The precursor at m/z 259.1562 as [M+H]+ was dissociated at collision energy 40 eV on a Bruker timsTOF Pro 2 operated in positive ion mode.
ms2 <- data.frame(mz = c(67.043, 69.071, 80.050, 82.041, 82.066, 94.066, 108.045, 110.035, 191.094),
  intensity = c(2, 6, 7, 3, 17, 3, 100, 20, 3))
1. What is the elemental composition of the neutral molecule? C14H18N4O
2. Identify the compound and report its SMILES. c1cc(C(=O)Nc2cnn(C(C)C3CC3)c2)n(C)c1
